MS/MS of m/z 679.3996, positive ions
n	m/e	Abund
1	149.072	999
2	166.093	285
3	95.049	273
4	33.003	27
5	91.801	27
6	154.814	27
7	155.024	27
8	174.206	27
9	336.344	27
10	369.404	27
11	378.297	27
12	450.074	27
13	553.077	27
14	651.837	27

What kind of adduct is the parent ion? [2M+H]+
MolecularFormula: C20H25N3O2
What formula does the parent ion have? C40H51N6O4+
Annotated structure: C1CCCn2nc(C(=O)NC3CCC(Oc4ccccc4)CC3)cc21
Instrument: Bruker timsTOF Pro 2
Which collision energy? 60 eV
CCS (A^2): 277.5
